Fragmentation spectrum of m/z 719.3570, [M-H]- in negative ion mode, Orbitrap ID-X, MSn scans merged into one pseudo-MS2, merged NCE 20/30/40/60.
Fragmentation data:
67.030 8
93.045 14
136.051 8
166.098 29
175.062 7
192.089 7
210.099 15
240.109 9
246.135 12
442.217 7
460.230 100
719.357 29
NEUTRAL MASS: 720.3667
FORMULA: C30H48N12O9
PRECURSOR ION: C30H47N12O9-
NAME: HSDVHK-NH2
SMILES: CC(C)C(NC(=O)C(CC(=O)O)NC(=O)C(CO)NC(=O)C(N)Cc1cnc[nH]1)C(=O)NC(Cc1cnc[nH]1)C(=O)NC(CCCCN)C(N)=O
